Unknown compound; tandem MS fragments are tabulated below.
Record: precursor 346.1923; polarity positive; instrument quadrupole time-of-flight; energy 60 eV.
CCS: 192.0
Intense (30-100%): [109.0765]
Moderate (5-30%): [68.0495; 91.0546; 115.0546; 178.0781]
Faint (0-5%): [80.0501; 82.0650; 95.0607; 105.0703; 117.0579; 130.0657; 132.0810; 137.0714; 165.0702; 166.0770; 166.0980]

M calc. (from [M+H]+): 346.1923 - 1.0073 = 345.1850 Da
Searched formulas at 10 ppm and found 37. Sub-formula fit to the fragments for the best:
C19H24FN3O2 -0.7 ppm, 99%
C22H23N3O +2.6 ppm, 99%
C12H21F2N9O +3.8 ppm, 99%
C15H20FN9 +7.1 ppm, 95%
C19H27N3OS -7.1 ppm, 99%
Coverage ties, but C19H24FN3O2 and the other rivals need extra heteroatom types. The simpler C22H23N3O is right (+2.6 ppm; RDBE 13).
Can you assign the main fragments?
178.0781 C14H10+, loss of C8H14N3O
137.0714 C7H9N2O+, loss of C15H15N
132.0810 C9H10N+, loss of C13H14N2O
117.0579 C8H7N+, loss of C14H17N2O
115.0546 C9H7+, loss of C13H17N3O
109.0765 C6H9N2+, loss of C16H15NO
91.0546 C7H7+, loss of C15H17N3O; benzyl/tropylium
68.0495 C4H6N+, loss of C18H18N2O
Substructure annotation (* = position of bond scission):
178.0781 *Cc1ccccc1C(*)c1ccccc1
137.0714 *C(=O)Cc1cn(C)nc1C
132.0810 *C1c2ccccc2CCN1*
109.0765 *Cc1cn(C)nc1C
What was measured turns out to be Cc1nn(C)cc1CC(=O)N1CCc2ccccc2C1c1ccccc1, i.e. C22H23N3O.
